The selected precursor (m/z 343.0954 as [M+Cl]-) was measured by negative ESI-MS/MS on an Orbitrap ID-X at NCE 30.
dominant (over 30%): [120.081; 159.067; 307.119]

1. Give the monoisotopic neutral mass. 308.1273
2. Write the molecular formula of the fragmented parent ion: C17H16ClN4O2-
3. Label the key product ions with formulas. 307.119 C17H15N4O2-; 159.067 C8H7N4-; 120.081 C8H10N-
4. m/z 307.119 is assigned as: C17H15N4O2-
5. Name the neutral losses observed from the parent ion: ClH (hydrogen chloride) to 307.119
6. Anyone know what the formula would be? C17H16N4O2
7. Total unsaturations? 12
8. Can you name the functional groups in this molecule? alcohol; benzene ring; pyridine; pyrimidine
9. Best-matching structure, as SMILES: OC(CNc1ncnc2ncccc12)c1ccc2c(c1)CCO2
